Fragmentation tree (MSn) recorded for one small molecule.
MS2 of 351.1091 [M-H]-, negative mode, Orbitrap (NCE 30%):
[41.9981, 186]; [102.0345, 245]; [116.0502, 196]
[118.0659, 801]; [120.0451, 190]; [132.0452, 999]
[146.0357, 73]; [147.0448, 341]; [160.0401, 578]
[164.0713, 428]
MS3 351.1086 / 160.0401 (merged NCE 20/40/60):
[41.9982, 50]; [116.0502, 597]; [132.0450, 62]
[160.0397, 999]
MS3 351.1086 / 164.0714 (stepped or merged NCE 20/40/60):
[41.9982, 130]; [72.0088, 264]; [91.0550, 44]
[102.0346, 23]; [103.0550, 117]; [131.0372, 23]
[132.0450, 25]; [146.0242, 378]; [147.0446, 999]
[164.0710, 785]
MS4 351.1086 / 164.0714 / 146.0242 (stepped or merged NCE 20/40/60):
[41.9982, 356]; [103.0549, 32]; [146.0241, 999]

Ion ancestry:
C18H15N4O4-, minus C9H5N3O2 gives C9H10NO2-, minus CH6 gives C8H4NO2-
Formula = C18H16N4O4
Smiles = O=C(Cn1nnc2ccccc2c1=O)NC(Cc1ccccc1)C(=O)O
